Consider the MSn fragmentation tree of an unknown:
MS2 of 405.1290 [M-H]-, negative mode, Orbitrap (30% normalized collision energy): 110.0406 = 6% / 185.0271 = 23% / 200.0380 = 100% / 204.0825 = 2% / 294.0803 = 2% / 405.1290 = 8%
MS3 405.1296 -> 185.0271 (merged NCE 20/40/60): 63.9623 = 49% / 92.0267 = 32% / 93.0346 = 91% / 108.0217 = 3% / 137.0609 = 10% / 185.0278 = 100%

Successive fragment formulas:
C20H22FN2O4S- -(C12H13FN2O)-> C8H9O3S-
Best-fit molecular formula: C20H23FN2O4S
SMILES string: CCOc1cccc(S(=O)(=O)N2CCC(C(=O)Nc3ccc(F)cc3)CC2)c1
